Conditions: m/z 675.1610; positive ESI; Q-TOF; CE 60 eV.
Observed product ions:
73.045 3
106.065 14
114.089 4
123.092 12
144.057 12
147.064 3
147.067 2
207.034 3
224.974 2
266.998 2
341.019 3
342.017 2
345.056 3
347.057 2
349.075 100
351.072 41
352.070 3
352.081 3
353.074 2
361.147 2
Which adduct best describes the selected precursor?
[2M+Na]+
Best-fit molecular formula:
C15H19ClN2O2S
Top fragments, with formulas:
349.075 C15H19ClN2NaO2S+, 123.092 C7H11N2+, 106.065 C7H8N+
Predicted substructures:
amide; lactam; piperidine; thiophene; aryl chloride
Report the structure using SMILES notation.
CC(C(=O)N1CCCC2(CNC(=O)C2)C1)c1ccc(Cl)s1
